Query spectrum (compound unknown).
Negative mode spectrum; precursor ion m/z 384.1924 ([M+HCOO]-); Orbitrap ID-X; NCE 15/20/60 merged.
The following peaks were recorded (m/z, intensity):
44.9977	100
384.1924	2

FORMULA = C20H25N3O2
SMILES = COc1ccc(CNC(=O)NC2CCC(c3ccccc3)CC2)cn1
